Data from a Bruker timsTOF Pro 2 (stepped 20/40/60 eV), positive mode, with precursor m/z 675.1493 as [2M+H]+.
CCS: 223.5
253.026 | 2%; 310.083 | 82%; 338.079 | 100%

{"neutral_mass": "337.0708", "formula": "C12H14F3N3O3S"}
